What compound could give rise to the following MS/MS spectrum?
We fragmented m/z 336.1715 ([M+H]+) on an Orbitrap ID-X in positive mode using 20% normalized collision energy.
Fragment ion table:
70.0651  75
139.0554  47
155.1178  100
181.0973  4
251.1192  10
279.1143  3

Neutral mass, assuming [M+H]+: 336.1715 - 1.0073 = 335.1642 Da.
Formula: C17H22FN3O3, -0.9 ppm, RDBE 8 (one of 21 candidates at 5 ppm).
Assign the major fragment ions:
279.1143 C14H16FN2O3+, loss of C3H7N
251.1192 C13H16FN2O2+, loss of C4H7NO
181.0973 C9H13N2O2+, loss of C8H10FNO
155.1178 C8H15N2O+, loss of C9H8FNO2
139.0554 C8H8FO+, loss of C9H15N3O2
70.0651 C4H8N+, loss of C13H15FN2O3; pyrrolinium (proline/pyrrolidine immonium)
Fragment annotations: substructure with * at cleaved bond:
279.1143 *C(=O)C1CCCN1C(=O)NCc1ccc(OC)c(F)c1
251.1192 *C1CCCN1C(=O)NCc1ccc(OC)c(F)c1
181.0973 *C(=O)N1CCCC1C(=O)NC1CC1
155.1178 *N1CCCC1C(=O)NC1CC1
With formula C17H22FN3O3, the structure that explains the spectrum is COc1ccc(CNC(=O)N2CCCC2C(=O)NC2CC2)cc1F.
WARNING: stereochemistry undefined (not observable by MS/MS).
